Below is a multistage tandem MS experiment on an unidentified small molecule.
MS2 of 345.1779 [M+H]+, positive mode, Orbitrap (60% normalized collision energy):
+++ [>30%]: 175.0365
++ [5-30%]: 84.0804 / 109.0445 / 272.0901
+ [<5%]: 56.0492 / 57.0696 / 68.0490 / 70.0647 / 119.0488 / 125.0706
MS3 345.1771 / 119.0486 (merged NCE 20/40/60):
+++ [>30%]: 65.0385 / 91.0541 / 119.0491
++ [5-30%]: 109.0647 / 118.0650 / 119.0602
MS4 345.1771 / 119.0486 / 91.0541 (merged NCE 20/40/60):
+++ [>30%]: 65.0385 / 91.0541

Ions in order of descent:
C17H24F3N2O2+, minus C9H17F3N2O gives C8H7O+, minus CO gives C7H7+
formula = C17H23F3N2O2
smiles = CC(C)(C)NC(=O)C1CCN(Cc2ccc(OC(F)(F)F)cc2)C1
